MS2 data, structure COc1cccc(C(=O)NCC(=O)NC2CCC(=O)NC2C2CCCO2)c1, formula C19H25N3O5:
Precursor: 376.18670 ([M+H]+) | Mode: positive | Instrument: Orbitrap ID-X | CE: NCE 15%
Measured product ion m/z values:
135.04411:5 185.12839:100 192.06547:10 358.17578:13 376.18607:9
